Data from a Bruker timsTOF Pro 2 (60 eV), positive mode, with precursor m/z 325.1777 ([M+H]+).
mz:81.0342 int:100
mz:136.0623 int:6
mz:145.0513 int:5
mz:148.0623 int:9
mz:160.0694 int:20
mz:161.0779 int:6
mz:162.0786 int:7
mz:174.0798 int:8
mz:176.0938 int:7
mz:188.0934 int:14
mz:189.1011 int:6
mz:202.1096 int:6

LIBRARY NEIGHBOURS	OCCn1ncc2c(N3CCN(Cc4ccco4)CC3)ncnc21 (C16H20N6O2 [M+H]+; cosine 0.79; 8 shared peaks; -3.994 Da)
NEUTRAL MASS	324.1699
FORMULA	C17H20N6O
PRECURSOR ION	C17H21N6O+
FRAGMENTS	188.0934 C9H10N5+, 176.0938 C8H10N5+, 162.0786 C7H8N5+, 148.0623 C6H6N5+, 81.0342 C5H5O+
DIAGNOSTIC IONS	136.0623 = protonated adenine
SMILES	N1(Cc2ccco2)CCN(c2ncnc3c2ncn3C2CC2)CC1
